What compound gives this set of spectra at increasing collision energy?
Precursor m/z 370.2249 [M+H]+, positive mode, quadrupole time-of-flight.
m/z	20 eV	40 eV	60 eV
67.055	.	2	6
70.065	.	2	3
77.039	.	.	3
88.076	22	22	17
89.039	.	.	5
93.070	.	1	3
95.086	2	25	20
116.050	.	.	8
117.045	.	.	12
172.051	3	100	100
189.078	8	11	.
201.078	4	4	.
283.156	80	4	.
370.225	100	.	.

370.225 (C20H28N5O2+) is most intense at low collision energy but is overtaken by 172.051 (C9H6N3O+) at high collision energy.
{"fragments": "283.156 C16H19N4O+, 189.078 C9H9N4O+, 172.051 C9H6N3O+, 117.045 C7H5N2+, 95.086 C7H11+, 88.076 C4H10NO+", "formula": "C20H27N5O2", "smiles": "O=C(NCC1(N2CCOCC2)CCCCC1)c1cnn(-c2ccccc2)n1", "name": "N-{[1-(morpholin-4-yl)cyclohexyl]methyl}-2-phenyl-2H-1,2,3-triazole-4-carboxamide"}
